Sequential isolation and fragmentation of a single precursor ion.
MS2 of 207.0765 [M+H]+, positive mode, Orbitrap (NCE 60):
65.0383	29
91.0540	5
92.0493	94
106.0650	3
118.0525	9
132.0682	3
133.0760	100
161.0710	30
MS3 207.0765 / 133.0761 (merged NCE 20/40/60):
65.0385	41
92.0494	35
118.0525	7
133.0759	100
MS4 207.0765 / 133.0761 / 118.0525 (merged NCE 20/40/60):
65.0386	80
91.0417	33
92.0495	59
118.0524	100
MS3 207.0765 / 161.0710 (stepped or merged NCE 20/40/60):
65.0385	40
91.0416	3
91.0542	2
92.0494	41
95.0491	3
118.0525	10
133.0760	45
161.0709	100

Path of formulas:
C10H11N2O3+, minus C2H2O3 gives C8H9N2+, minus CH3 gives C7H6N2+
C10H11N2O3+, minus CH2O2 gives C9H9N2O+
1. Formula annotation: C10H10N2O3
2. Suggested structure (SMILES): c1ccc2c(c1)n(CC(=O)O)c(=O)n2C
